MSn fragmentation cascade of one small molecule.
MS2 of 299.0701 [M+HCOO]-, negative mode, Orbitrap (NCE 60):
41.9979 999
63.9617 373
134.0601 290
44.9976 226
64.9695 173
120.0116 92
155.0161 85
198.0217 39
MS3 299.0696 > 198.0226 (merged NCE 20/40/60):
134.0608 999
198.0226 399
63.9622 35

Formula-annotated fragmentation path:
C12H15N2O5S- -(C4H7NO2)-> C8H8NO3S-
formula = C11H14N2O3S
smiles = Cc1ccc(S(=O)(=O)NC2CC2)cc1C(N)=O
